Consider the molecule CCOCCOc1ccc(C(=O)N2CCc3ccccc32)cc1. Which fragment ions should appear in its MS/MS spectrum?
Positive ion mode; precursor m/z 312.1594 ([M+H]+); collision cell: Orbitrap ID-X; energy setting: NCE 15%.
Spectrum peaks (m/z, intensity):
major [over 30%]: 312.159 [C19H22NO3+]
moderate [5 to 30%]: 193.086 [C11H13O3+]
